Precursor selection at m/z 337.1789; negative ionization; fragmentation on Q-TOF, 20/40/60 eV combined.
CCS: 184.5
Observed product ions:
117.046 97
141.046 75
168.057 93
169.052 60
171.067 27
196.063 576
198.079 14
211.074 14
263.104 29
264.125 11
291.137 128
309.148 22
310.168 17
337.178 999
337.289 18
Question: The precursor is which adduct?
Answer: [M-H]-
Question: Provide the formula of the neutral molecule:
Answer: C18H22N6O
Question: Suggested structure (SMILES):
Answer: CCOC1(CNc2ccc3nnc(-c4ccncc4)n3n2)CCCC1
